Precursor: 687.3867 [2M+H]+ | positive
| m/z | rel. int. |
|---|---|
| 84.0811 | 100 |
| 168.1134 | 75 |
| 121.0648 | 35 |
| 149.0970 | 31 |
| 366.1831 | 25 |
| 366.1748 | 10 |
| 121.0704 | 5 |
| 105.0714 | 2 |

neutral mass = 343.1896
formula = C19H25N3O3
diagnostic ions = 121.0648 = methoxybenzyl; 84.0811 = tetrahydropyridinium (piperidine type)
smiles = C1CCCC(c2noc(C)n2)N1C(=O)C(C)Cc1ccc(OC)cc1
name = 3-(4-methoxyphenyl)-2-methyl-1-[2-(5-methyl-1,2,4-oxadiazol-3-yl)piperidin-1-yl]propan-1-one
instrument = Bruker timsTOF Pro 2
collision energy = 60 eV
ccs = 256.6
